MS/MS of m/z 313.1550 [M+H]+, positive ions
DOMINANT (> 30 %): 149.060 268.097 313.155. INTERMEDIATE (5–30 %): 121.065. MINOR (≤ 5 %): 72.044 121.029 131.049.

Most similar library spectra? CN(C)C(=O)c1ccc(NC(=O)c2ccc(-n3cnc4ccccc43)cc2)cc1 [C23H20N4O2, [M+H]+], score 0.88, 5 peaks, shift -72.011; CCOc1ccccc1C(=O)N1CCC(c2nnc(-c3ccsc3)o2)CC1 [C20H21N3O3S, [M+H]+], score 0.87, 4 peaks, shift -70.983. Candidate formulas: C18H20N2O3 (+1.1 ppm), C8H21FN8O2S (-4.8 ppm), C11H17FN8O2 (+6.0 ppm), C12H22F2N2O5 (-6.3 ppm); 37 CHNOPSFCl formulas within 10 ppm. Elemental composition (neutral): C18H20N2O3. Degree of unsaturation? 10. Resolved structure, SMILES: CCOc1ccccc1C(=O)Nc1ccc(C(=O)N(C)C)cc1. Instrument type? Bruker timsTOF Pro 2. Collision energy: 20 eV. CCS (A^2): 180.0.
